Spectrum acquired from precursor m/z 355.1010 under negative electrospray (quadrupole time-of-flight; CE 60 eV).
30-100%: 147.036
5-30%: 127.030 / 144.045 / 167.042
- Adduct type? [M-H]-
- Possible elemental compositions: C12H21F5O4S (+0.6 ppm), C18H14F2N4O2 (-0.6 ppm), C14H26Cl2N2O2S (-2.6 ppm); 101 CHNOPSFCl formulas within 10 ppm
- Predicted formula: C18H14F2N4O2
- Which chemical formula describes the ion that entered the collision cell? C18H13F2N4O2-
- Name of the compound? 2-(difluoromethyl)-N-[(2-oxo-2,3-dihydro-1H-indol-5-yl)methyl]imidazo[1,2-a]pyridine-3-carboxamide
- 2D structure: O=C1Cc2cc(CNC(=O)c3c(C(F)F)nc4ccccn34)ccc2N1
